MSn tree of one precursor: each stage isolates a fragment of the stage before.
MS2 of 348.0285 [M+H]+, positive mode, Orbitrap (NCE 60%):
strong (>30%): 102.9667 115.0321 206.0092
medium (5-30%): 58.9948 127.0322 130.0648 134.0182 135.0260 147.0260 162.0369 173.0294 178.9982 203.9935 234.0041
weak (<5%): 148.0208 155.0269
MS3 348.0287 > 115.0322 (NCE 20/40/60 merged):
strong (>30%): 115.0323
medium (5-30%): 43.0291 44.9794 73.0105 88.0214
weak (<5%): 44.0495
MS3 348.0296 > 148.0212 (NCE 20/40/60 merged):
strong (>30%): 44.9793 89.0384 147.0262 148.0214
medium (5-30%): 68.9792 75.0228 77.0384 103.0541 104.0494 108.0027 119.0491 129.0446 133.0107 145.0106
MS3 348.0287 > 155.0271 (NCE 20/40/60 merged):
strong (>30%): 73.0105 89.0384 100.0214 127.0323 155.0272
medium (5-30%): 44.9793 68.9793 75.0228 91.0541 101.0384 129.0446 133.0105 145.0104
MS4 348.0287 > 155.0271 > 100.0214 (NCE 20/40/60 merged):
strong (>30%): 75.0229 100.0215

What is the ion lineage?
C15H14N3OS3+ -(C11H7NOS2)-> C4H7N2S+
C15H14N3OS3+ -(C9H7NS2)-> C6H7N2OS+ -(C2HNO)-> C4H6NS+
1. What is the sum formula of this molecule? C15H13N3OS3
2. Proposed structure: Cc1csc(NC(=O)CSc2nc(-c3ccccc3)cs2)n1
